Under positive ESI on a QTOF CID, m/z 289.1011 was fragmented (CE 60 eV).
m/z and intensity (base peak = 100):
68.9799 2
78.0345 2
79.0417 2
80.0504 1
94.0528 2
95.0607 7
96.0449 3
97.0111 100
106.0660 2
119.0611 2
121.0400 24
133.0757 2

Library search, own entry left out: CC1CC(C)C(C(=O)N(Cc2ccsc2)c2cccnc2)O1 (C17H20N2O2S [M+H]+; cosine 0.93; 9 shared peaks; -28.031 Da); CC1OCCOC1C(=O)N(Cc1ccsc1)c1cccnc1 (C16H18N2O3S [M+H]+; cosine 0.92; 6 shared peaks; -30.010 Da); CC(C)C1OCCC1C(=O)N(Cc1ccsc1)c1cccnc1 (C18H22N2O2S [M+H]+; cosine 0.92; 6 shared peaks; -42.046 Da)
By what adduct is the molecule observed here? [M+H]+
Computed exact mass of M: 288.0932
Candidate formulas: C9H15F3N2O5 (+1.8 ppm), C15H16N2O2S (+2.0 ppm), C10H17ClN6S (+5.0 ppm), C17H17ClO2 (+7.3 ppm), C8H16F3N4O2P (-8.6 ppm); 43 CHNOPSFCl formulas within 10 ppm
Provide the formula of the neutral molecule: C15H16N2O2S
Assigned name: (2S)-N-(pyridin-3-yl)-N-[(thiophen-3-yl)methyl]oxolane-2-carboxamide
Propose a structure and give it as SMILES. c1ncccc1N(Cc1ccsc1)C(=O)C1CCCO1
